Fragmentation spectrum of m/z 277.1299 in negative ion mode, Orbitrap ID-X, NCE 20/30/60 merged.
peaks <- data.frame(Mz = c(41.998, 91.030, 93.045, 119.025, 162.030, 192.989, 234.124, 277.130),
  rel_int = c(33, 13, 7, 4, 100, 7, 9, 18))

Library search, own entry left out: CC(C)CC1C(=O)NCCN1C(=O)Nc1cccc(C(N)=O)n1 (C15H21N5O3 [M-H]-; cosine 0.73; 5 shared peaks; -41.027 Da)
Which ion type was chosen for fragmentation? [M-H]-
Based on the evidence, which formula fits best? C13H18N4O3
Write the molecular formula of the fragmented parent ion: C13H17N4O3-
What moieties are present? amide, urea, pyridine
Write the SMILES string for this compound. CN(CC1CCOC1)C(=O)Nc1cccc(C(N)=O)n1
Compound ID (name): 6-({methyl[(oxolan-3-yl)methyl]carbamoyl}amino)pyridine-2-carboxamide
